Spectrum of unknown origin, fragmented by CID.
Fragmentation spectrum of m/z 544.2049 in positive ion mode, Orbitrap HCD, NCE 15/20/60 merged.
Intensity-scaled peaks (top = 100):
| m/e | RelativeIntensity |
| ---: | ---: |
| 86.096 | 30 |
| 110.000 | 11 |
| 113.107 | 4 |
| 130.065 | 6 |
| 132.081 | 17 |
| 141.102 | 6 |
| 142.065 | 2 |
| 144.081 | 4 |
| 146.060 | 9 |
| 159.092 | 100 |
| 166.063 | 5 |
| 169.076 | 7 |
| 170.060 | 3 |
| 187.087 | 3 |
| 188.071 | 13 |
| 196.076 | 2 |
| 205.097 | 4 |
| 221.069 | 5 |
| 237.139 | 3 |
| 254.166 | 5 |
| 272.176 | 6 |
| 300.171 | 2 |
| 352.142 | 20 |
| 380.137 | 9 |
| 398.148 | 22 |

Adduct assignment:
[M+H]+
Assign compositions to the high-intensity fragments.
398.148 C17H25N3O6P+, 352.142 C16H23N3O4P+, 159.092 C10H11N2+, 132.081 C9H10N+, 86.096 C5H12N+
Neutral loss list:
C6H10O4 (an anhydro-deoxyhexose) to 398.148
Informative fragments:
159.092 = tryptophan immonium; 130.065 = indolylmethyl (quinolinium); 86.096 = leucine/isoleucine immonium
What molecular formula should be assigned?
C23H34N3O10P
Number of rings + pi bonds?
9
NP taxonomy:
Amino acids and Peptides / Small peptides / Dipeptides
Name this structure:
phosphoramidon
Inferred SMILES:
CC(C)CC(NP(=O)(O)OC1OC(C)C(O)C(O)C1O)C(=O)NC(Cc1c[nH]c2ccccc12)C(=O)O
